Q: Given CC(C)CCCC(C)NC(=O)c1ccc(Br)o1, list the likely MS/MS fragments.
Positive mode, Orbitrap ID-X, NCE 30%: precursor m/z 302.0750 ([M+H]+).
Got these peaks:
57.0696	87	C4H9+
71.0851	89	C5H11+
146.9438	20	C4H4BrO+
172.9232	380	C5H2BrO2+
189.9498	999	C5H5BrNO2+
302.0761	78	C13H21BrNO2+
